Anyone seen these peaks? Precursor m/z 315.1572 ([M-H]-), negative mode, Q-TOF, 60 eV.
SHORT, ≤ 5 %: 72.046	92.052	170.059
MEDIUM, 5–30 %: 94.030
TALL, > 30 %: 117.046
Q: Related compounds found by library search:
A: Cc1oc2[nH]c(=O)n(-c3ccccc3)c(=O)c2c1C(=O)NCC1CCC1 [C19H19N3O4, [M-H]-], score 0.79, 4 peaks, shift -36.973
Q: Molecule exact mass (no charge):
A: 316.1648
Q: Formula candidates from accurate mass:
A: C15H20N6O2 (-0.9 ppm), C15H22F6 (+6.0 ppm), C17H26F2OS (-8.8 ppm); 31 CHNOPSFCl formulas within 10 ppm
Q: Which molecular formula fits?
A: C15H20N6O2
Q: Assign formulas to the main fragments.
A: 94.030 C5H4NO-
Q: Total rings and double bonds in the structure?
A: 9
Q: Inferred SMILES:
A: CNC(=O)CC1(O)CCCN(c2nnnn2-c2ccccc2)C1
